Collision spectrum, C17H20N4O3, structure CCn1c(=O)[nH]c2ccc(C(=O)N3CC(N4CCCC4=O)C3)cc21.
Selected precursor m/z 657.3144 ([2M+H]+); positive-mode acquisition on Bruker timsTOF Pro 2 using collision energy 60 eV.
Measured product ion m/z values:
69.0327 -- 56 <C4H5O+>,
86.0609 -- 48 <C4H8NO+>,
98.0581 -- 67 <C5H8NO+>,
112.0776 -- 90 <C6H10NO+>,
124.0751 -- 136 <C7H10NO+>,
142.0794 -- 212,
142.0878 -- 724,
161.0704 -- 68 <C9H9N2O+>,
189.0677 -- 999 <C10H9N2O2+>,
275.0955 -- 41
